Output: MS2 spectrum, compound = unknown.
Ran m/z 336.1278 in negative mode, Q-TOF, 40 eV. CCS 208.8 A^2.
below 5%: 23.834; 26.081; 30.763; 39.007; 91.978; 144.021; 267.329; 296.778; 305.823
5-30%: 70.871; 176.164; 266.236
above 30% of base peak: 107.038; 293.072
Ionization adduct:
[M-H]-
Molecular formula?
C17H23NO4S
Translate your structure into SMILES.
CC(C)Oc1ccc(NC(=O)C2CC23CCS(=O)(=O)CC3)cc1
